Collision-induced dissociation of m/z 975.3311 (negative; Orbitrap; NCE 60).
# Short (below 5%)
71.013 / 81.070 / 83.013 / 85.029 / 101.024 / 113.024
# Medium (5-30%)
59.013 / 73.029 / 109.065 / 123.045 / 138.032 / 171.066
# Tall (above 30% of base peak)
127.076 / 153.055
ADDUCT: [M+HCOO]-
NEUTRAL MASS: 930.3369
FRAGMENTS: 171.066 C8H11O4-, 138.032 C7H6O3-, 101.024 C4H5O3-, 73.029 C3H5O2-, 71.013 C3H3O2-, 59.013 C2H3O2-
FORMULA: C42H58O23
NAME: Gymnoside III
SMILES: C1(O)C(OC(CC(=O)OCc2ccc(OC3OC(CO)C(O)C(O)C3O)cc2)(CC(C)C)C(=O)OCc2ccc(OC3OC(CO)C(O)C(O)C3O)cc2)OC(COC(C)=O)C(O)C1O
